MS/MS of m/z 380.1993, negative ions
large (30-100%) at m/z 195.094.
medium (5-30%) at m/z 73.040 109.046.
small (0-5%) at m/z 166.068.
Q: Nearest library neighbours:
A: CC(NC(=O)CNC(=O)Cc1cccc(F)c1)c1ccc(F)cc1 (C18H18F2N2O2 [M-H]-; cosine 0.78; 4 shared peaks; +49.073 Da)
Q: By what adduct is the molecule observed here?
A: [M+HCOO]-
Q: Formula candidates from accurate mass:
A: C18H26FN3O2 (+0.6 ppm), C21H25N3O (+4.0 ppm), C11H23F2N9O (+5.2 ppm); 18 CHNOPSFCl formulas within 10 ppm
Q: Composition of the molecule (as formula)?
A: C18H26FN3O2
Q: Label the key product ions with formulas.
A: 195.094 C10H12FN2O-, 109.046 C7H6F-, 73.040 C2H5N2O-
Q: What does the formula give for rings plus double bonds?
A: 7
Q: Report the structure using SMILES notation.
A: CC1CCCCC1NC(=O)NCC(=O)NCCc1ccc(F)cc1
Q: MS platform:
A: Bruker timsTOF Pro 2
Q: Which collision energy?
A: 40 eV
Q: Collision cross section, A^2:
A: 194.2
